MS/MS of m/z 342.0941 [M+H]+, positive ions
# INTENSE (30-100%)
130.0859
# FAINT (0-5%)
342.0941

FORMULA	C14H19N3O3S2
FRAGMENTS	130.0859 C6H12NO2+
RDBE	7
SMILES	Cc1sc2nc(SCCCC(=O)NCCO)[nH]c(=O)c2c1C
INSTRUMENT	Orbitrap ID-X
COLLISION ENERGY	20% (normalized)
